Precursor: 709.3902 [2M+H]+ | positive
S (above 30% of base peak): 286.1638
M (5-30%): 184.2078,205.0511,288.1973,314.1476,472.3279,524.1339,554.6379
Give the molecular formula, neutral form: C17H22N8O
Identify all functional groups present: amide; pyrrolidine; pyrazole
Annotated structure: Cc1nn(C)c(C)c1-c1cc(C(=O)N2CCCC2Cn2cncn2)[nH]n1
What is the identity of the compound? 1',3',5'-trimethyl-5-{2-[(1H-1,2,4-triazol-1-yl)methyl]pyrrolidine-1-carbonyl}-1H,1'H-3,4'-bipyrazole
Instrument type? Bruker timsTOF Pro 2
Which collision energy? 60 eV
Collision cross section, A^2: 258.6
